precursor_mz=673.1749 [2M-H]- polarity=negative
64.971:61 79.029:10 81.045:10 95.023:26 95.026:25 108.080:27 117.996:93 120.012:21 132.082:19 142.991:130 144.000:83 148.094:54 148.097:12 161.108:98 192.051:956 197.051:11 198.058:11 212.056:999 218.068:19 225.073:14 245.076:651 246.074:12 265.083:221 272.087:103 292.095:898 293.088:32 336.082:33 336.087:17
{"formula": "C12H17F2N3O4S", "precursor_ion": "C24H33F4N6O8S2-", "smiles": "CC1CN(S(=O)(=O)c2cnn(CC(=O)O)c2)CC(C)C1(F)F", "instrument": "Bruker timsTOF Pro 2", "collision_energy": "60 eV", "ccs": "237.8"}
